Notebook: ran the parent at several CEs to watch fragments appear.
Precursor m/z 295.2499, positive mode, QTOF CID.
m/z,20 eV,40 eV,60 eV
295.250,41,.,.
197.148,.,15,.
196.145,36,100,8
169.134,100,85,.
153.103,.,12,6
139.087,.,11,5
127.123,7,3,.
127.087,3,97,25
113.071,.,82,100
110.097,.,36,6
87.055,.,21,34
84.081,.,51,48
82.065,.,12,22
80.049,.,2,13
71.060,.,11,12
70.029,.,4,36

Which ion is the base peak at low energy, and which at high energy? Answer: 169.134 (C9H17N2O+) and 113.071 (C5H9N2O+), respectively.
Adduct	[M+H]+
Formula	C16H30N4O
Smiles	CC(C)N(CCNC(=O)N1CCN(C2CC2)CC1)C1CC1
